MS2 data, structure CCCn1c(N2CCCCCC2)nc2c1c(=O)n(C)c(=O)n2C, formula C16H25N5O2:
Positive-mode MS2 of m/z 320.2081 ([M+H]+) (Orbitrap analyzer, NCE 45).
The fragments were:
abundant (over 30%): 278.1611	221.1396. less abundant (5 to 30%): 320.2081	208.0827	193.1446. low abundance (up to 5%): 277.1527	196.0825	125.1070	98.0962	55.0541.
